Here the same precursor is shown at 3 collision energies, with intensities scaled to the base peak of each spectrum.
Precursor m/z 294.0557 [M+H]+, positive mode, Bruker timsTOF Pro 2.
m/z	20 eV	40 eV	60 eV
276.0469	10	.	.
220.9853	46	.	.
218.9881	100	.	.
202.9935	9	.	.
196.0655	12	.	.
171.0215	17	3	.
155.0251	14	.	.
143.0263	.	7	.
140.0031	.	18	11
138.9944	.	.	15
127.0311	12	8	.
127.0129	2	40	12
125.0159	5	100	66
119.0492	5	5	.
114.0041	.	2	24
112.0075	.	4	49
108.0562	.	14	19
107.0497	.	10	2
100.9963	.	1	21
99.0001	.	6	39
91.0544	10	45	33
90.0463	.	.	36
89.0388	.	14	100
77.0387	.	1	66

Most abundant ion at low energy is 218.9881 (C8H8ClO3S+); at high energy it is 89.0388 (C7H5+).
FORMULA	C11H16ClNO4S
SMILES	S(=O)(=O)(NCC(C)O)c1cc(Cl)c(C)cc1OC
